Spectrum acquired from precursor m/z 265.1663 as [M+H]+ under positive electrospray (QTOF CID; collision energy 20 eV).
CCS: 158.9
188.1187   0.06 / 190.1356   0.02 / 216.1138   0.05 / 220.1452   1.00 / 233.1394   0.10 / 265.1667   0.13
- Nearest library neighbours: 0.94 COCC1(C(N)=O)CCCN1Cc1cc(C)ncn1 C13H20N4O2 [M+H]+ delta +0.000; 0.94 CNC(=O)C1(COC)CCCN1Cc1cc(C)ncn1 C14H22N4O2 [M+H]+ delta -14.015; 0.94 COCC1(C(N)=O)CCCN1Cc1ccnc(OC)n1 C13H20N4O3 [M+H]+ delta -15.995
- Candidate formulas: C13H20N4O2 (+1.5 ppm), C8H21ClN8 (+4.7 ppm), C11H25N2O3P (-4.8 ppm), C12H25ClN2O2 (-5.4 ppm), C12H24O6 (+6.6 ppm); 7 CHNOPSFCl formulas within 10 ppm
- Which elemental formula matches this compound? C13H20N4O2
- What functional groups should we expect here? amide, methoxy, tertiary amine, pyrrolidine, pyrimidine
- Elucidated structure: C(N)(=O)C1(COC)CCCN1Cc1ncc(C)cn1
